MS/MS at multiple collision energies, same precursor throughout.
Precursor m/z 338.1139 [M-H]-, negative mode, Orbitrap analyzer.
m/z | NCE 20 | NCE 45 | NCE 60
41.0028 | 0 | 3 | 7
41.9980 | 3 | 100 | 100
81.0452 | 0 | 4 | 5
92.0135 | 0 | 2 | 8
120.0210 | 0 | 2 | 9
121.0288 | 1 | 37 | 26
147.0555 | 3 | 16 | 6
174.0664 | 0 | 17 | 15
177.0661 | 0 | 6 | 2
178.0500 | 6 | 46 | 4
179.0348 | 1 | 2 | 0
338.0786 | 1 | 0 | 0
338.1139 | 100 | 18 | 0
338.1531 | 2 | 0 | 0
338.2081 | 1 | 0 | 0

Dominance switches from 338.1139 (C18H16N3O4-) to 41.9980 (CNO-) across the collision energy range.
Fragmentation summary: 178.0500 C9H8NO3-, 174.0664 C9H8N3O-, 147.0555 C8H7N2O-, 121.0288 C7H5O2-, 41.9980 CNO-
What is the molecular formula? C18H17N3O4
Suggested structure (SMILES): COC(=O)c1ccc(C(=O)NCc2ccc(-c3ccnn3C)o2)cc1
